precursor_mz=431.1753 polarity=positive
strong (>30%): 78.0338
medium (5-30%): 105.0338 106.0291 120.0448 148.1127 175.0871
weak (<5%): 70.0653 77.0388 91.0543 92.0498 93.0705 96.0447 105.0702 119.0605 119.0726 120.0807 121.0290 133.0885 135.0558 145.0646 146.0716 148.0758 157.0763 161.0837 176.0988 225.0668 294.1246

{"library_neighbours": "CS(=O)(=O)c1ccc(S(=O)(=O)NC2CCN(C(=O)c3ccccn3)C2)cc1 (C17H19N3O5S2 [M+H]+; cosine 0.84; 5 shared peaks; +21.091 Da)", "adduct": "[M+H]+", "formula": "C21H26N4O4S", "name": "N,N-diethyl-4-{[1-(pyridine-2-carbonyl)pyrrolidin-3-yl]sulfamoyl}benzamide", "smiles": "S(=O)(=O)(NC1CCN(C(=O)c2ccccn2)C1)c1ccc(C(=O)N(CC)CC)cc1", "instrument": "Bruker timsTOF Pro 2", "collision_energy": "60 eV", "ccs": "195.5"}
